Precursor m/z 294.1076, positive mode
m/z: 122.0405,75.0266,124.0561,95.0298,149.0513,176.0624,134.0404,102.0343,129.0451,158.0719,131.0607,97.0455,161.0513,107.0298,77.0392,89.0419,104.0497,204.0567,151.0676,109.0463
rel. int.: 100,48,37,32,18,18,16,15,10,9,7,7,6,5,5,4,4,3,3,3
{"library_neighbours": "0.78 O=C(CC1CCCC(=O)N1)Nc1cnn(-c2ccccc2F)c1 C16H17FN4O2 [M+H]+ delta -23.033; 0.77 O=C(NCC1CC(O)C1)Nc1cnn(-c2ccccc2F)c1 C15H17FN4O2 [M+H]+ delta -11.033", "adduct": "[M+H]+", "formula": "C14H16FN3OS", "fragments": "204.0567 C10H7FN3O+, 176.0624 C9H7FN3+, 161.0513 C9H6FN2+, 97.0455 C6H6F+, 95.0298 C6H4F+, 89.0419 C4H9S+, 75.0266 C3H7S+", "rdbe": "8", "name": "N-[1-(2-fluorophenyl)-1H-pyrazol-4-yl]-3-(methylsulfanyl)butanamide", "smiles": "S(C)C(C)CC(=O)Nc1cnn(-c2ccccc2F)c1", "instrument": "Bruker timsTOF Pro 2", "collision_energy": "60 eV", "ccs": "170.9"}
